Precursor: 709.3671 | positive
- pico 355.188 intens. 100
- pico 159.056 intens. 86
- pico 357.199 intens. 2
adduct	[2M+H]+
neutral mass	354.1804
formula	C18H22N6O2
smiles	C1CC(c2nc(N(C)C)no2)CCN1C(=O)c1ccc2[nH]c(C)nc2c1
instrument	Bruker timsTOF Pro 2
collision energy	40 eV
ccs	264.8
